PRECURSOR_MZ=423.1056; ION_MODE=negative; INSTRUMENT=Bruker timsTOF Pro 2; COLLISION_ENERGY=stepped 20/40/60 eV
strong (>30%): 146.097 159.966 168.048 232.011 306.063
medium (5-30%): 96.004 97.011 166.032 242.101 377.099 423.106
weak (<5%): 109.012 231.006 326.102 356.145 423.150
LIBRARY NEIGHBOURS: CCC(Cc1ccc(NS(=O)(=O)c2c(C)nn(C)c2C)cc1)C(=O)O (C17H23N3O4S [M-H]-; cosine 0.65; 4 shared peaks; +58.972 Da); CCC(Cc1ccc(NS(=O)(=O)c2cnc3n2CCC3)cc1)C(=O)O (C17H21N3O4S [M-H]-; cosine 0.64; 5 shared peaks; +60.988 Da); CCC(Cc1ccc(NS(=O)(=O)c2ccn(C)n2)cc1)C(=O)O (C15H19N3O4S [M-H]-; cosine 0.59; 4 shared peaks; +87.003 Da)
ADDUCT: [M+HCOO]-
FORMULA: C18H22N2O3S2
FRAGMENTS: 306.063 C15H16NO2S2-; 232.011 C8H10NO3S2-; 168.048 C8H10NOS-
SMILES: c1ccc2c(c1CC)N(S(=O)(=O)c1ccc(CCNC(C)=O)s1)CC2
